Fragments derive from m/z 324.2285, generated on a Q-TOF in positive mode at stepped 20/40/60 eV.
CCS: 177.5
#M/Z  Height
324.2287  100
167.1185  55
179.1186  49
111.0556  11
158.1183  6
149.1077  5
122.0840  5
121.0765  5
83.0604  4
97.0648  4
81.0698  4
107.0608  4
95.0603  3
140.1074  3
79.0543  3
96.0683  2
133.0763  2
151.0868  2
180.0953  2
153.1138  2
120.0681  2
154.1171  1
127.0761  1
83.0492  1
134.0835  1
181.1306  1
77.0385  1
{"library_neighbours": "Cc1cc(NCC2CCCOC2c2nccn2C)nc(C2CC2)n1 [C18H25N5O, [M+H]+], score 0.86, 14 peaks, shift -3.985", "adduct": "[M+H]+", "candidate_formulas": "C17H29N3O3 (+1.0 ppm), C10H29N9OS (-1.1 ppm), C15H34NO4P (-4.1 ppm), C13H25N9O (+9.3 ppm); 15 CHNOPSFCl formulas within 10 ppm", "formula": "C17H29N3O3", "fragments": "179.1186 C10H15N2O+, 167.1185 C9H15N2O+, 111.0556 C5H7N2O+", "smiles": "Cn1ccnc1C1OCCCC1CNCC1(CO)CCOCC1"}
